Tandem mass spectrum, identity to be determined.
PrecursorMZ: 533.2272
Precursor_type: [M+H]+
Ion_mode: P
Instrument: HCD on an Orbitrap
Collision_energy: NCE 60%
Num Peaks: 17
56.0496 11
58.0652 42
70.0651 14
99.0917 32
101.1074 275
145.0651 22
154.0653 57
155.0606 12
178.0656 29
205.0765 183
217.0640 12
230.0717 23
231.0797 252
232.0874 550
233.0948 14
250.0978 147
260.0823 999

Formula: C29H27F3N6O
Smiles: Cc1ccc(C(=O)Nc2ccc(CN3CCN(C)CC3)c(C(F)(F)F)c2)cc1C#Cc1cnc2cccnn12
Name: Ponatinib
